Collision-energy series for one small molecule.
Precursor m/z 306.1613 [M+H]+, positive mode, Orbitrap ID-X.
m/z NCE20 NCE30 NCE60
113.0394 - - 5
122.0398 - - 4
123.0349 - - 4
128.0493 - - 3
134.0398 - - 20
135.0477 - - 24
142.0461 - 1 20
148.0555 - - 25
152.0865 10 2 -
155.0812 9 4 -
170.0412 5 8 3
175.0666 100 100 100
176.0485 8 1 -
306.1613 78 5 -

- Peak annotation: 175.0666 C10H8FN2+
- Formula: C16H20FN3O2
- Top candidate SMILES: OCCC1COCCN1Cc1ccn(-c2cccc(F)c2)n1
